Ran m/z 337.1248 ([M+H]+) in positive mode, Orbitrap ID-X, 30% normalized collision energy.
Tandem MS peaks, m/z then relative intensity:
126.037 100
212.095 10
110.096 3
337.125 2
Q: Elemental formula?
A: C16H21ClN4S
Q: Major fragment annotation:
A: 212.095 C10H15ClN3+; 126.037 C6H8NS+
Q: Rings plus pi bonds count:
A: 8
Q: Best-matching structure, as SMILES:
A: Cc1nc(C)c(CN2C3CCC2CC(n2cc(Cl)cn2)C3)s1
